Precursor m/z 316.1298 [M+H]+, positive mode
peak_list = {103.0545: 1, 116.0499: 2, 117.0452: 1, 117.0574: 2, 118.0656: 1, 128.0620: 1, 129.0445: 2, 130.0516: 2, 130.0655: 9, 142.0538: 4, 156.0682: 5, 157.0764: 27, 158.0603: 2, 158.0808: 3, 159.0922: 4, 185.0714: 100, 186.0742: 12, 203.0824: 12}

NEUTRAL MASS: 315.1219
CANDIDATE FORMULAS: C9H23ClN5O3P (-0.6 ppm), C16H17N3O4 (+2.0 ppm), C9H14FN9O3 (+6.9 ppm), C7H16F3N9S (+7.5 ppm), C9H22FN5O2S2 (+8.3 ppm); 43 CHNOPSFCl formulas within 10 ppm
FORMULA: C16H17N3O4
FRAGMENTS: 185.0714 C11H9N2O+; 159.0922 C10H11N2+; 157.0764 C10H9N2+; 156.0682 C10H8N2+; 142.0538 C9H6N2+; 130.0655 C9H8N+
SMILES: Cc1cnn(-c2ccc(C(=O)N3CCOCC3C(=O)O)cc2)c1
INSTRUMENT: Bruker timsTOF Pro 2
COLLISION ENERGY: 40 eV
CCS: 182.5
